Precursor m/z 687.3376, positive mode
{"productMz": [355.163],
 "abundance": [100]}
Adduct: [2M+Na]+
Formula: C18H24N2O4
Instrument: Bruker timsTOF Pro 2
Collision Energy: 20 eV
Ccs: 250.8
